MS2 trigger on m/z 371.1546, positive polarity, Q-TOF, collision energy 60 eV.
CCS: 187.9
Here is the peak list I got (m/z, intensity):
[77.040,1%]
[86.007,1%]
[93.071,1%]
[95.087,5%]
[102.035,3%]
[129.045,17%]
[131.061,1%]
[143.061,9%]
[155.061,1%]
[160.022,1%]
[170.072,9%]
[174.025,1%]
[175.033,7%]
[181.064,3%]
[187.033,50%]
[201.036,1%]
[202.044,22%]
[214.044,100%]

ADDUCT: [M+H]+
FORMULA: C19H22N4O2S
SMILES: c1scnc1-c1nc2ccccc2n1CC(=O)NC1CCCCC1CO
